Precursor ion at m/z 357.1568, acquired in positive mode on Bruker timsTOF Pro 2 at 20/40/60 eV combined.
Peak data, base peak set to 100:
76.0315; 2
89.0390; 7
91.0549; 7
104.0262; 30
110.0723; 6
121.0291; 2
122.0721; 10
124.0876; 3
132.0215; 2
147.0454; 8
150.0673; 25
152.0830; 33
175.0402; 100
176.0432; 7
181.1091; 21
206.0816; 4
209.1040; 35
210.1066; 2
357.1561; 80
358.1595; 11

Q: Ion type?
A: [M+H]+
Q: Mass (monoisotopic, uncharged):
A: 356.1485
Q: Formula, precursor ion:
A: C18H21N4O4+
Q: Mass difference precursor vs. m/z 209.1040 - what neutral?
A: C9H8O2
Q: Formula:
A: C18H20N4O4
Q: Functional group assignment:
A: amide, methoxy, benzene ring, furan
Q: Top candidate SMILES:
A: COc1c(C(=O)N(C)CC2OCCC2c2ncn[nH]2)oc2ccccc12
Q: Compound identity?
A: 3-methoxy-N-methyl-N-{[(2S,3S)-3-(1H-1,2,4-triazol-5-yl)oxolan-2-yl]methyl}-1-benzofuran-2-carboxamide
